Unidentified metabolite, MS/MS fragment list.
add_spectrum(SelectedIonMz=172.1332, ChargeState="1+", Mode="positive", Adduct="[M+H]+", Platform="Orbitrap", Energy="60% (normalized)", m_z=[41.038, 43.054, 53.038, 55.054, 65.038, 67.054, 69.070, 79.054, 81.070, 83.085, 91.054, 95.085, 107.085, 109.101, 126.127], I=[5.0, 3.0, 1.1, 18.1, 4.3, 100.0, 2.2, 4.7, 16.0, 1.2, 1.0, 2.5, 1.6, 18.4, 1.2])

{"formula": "C9H17NO2", "name": "2-amino-2-(3-methylcyclohexyl)acetic Acid", "smiles": "CC1CCCC(C(N)C(=O)O)C1"}
